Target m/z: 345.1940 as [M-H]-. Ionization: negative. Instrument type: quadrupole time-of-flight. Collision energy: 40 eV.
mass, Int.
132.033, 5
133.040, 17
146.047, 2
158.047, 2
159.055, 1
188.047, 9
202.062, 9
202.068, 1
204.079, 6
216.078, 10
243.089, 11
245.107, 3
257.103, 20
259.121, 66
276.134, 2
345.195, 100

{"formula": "C18H26N4O3", "smiles": "CC(C)(C)C(O)CN1CCN(C(=O)c2ccc3[nH]c(=O)[nH]c3c2)CC1"}
